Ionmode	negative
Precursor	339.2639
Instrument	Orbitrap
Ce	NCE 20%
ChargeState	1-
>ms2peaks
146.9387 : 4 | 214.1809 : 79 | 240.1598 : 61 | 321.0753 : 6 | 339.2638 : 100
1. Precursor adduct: [M-H]-
2. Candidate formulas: C12H33FN8O2 (+0.4 ppm), C17H35F3N2O (+3.0 ppm), C15H32N8O (+3.7 ppm), C19H36N2O3 (-4.2 ppm)
3. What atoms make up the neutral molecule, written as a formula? C19H36N2O3
4. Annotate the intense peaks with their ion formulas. 240.1598 C13H22NO3-; 214.1809 C12H24NO2-
5. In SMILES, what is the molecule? C1CCCCC1NC(=O)NCCCCCCCCCCCC(=O)O
6. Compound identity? CUDA
